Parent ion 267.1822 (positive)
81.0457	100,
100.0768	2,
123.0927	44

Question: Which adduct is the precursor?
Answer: [M+H]+
Question: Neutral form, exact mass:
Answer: 266.1743
Question: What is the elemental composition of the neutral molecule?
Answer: C13H22N4O2
Question: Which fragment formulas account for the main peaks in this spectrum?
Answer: 123.0927 C7H11N2+, 81.0457 C4H5N2+
Question: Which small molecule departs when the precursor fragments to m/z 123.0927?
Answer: C6H12N2O2
Question: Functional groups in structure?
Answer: amide; methoxy; tertiary amine; pyrrolidine; pyrazole
Question: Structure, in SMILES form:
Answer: O=C(N)C1CC(OC)CN1Cc1cnn(C(C)C)c1
Question: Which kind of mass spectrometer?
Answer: Bruker timsTOF Pro 2
Question: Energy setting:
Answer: 40 eV
Question: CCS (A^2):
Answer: 164.4
